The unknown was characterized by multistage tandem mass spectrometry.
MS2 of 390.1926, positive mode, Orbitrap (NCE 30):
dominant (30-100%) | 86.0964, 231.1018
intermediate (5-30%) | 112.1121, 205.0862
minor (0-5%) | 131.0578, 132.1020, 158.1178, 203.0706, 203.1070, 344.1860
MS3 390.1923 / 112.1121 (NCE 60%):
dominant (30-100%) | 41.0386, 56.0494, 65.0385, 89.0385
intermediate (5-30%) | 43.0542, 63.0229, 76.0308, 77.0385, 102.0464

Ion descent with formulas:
C21H28NO6+, minus C14H14O6 gives C7H14N+
1. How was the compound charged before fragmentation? [M+H]+
2. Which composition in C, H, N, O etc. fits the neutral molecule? C21H27NO6
3. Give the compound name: EiM07-16861
4. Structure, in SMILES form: c1c(CC)c2ccc(OC(C)C(=O)NC(CC(C)C)C(=O)O)c(C)c2oc1=O
